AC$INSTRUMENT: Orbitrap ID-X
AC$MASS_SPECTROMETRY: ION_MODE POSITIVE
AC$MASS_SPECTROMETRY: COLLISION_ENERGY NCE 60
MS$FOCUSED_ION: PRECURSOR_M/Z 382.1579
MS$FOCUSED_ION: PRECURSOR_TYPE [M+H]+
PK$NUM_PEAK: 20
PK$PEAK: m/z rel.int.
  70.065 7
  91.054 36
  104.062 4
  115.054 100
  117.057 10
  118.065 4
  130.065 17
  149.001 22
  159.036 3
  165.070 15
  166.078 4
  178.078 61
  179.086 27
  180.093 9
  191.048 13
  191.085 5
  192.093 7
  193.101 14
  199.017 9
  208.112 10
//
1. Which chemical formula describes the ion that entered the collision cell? C21H24N3O2S+
2. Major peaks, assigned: 179.086 C14H11+, 178.078 C14H10+, 130.065 C9H8N+, 115.054 C9H7+, 91.054 C7H7+
3. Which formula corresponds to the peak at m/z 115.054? C9H7+
4. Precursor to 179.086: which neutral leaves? C7H13N3O2S
5. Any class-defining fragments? 91.054 = benzyl/tropylium
6. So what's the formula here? C21H23N3O2S
7. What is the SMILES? CC(C)n1cnc(S(=O)(=O)N2Cc3ccccc3C(c3ccccc3)C2)c1
8. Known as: 4-phenyl-2-{[1-(propan-2-yl)-1H-imidazol-4-yl]sulfonyl}-1,2,3,4-tetrahydroisoquinoline
